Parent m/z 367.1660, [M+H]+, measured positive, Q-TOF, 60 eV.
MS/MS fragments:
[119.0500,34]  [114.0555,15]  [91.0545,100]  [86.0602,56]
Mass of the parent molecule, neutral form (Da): 366.1580. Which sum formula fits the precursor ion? C21H23N2O4+. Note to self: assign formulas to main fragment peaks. 119.0500 C8H7O+; 114.0555 C5H8NO2+; 91.0545 C7H7+; 86.0602 C4H8NO+. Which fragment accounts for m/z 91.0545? C7H7+. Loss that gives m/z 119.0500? C13H16N2O3. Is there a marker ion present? 91.0545 = benzyl/tropylium. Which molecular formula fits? C21H22N2O4. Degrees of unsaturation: 12. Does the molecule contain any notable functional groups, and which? amide; benzene ring. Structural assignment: O=C(CCCC(=O)NC1COc2ccccc21)NC1COc2ccccc21.
